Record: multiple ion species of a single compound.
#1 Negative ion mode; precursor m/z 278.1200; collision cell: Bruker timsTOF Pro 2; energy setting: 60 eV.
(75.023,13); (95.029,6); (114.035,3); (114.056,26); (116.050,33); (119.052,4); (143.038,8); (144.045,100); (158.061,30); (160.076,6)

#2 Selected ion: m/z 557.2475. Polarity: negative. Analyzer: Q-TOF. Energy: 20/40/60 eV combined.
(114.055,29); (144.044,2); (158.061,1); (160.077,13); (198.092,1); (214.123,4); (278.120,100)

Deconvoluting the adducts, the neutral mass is 279.1273 from 278.1200 as [M-H]-, 279.1274 from 557.2475 as [2M-H]-.
{"formula": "C15H18FNO3", "fragments": "from the [M-H]- precursor, 158.061 C10H8NO-; 144.045 C9H6NO-; 143.038 C9H5NO-; 114.056 C5H8NO2-; 75.023 C6H3-", "smiles": "CC(CC(=O)N1CCC(C(=O)O)C1)c1ccccc1F"}
